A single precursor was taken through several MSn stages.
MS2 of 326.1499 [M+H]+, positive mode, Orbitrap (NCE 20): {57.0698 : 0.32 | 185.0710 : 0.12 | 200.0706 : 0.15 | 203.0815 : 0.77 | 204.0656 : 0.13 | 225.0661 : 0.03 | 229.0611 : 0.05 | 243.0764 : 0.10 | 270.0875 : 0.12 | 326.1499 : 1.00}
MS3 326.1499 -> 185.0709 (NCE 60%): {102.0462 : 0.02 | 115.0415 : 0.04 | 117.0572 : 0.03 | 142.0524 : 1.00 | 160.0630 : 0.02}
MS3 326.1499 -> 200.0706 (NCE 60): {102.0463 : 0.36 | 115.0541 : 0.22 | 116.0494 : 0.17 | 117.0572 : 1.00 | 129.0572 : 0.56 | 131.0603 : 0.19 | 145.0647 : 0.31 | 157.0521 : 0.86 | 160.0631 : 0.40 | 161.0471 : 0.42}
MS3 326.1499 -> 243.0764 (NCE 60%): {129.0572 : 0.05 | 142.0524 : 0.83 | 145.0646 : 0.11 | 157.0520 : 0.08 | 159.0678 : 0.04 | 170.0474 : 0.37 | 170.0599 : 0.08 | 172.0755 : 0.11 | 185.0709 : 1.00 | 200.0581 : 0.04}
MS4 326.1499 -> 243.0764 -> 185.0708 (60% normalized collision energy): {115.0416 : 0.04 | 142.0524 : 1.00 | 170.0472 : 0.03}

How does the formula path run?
C18H20N3O3+ -(C7H11NO2)-> C11H9N2O+
Formula	C18H19N3O3
Smiles	COc1ccc2nccc(C(=O)Nc3cc(C(C)(C)C)no3)c2c1
Name	N-(3-tert-butyl-1,2-oxazol-5-yl)-6-methoxyquinoline-4-carboxamide
